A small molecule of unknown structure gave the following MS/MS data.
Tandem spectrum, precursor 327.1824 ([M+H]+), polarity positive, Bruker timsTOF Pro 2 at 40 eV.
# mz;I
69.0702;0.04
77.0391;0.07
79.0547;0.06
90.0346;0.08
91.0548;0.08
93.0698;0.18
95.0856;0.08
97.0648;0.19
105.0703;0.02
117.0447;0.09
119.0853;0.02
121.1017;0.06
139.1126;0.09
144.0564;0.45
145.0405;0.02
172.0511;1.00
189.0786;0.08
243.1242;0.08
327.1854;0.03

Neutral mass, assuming [M+H]+: 327.1824 - 1.0073 = 326.1751 Da.
Accurate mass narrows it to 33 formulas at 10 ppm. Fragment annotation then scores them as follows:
C16H27N2O3P -2.5 ppm, 99%
C18H22N4O2 +2.6 ppm, 100%
C17H27ClN2O2 -3.0 ppm, 79%
C13H23ClN8 +5.2 ppm, 81%
C11H19FN10O +7.3 ppm, 63%
Highest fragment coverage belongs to C18H22N4O2, which deviates by +2.6 ppm and has RDBE 10.
Candidate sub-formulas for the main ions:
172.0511 C9H6N3O+, loss of C9H17NO
144.0564 C8H6N3+, loss of C10H17NO2
139.1126 C9H15O+, loss of C9H8N4O
97.0648 C6H9O+, loss of C12H14N4O
93.0698 C7H9+, loss of C11H14N4O2
91.0548 C7H7+, loss of C11H16N4O2
90.0346 C6H4N+, loss of C12H19N3O2
Structural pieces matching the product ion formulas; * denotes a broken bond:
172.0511 *C(=O)c1cccc(-n2cncn2)c1
144.0564 *c1cccc(-n2cncn2)c1
139.1126 *C1C2CCCOC2C1(C)C
Conclusion: N-{8,8-dimethyl-2-oxabicyclo[4.2.0]octan-7-yl}-3-(1H-1,2,4-triazol-1-yl)benzamide, C18H22N4O2, C1CCOC2C1C(NC(=O)c1cccc(-n3cncn3)c1)C2(C)C.
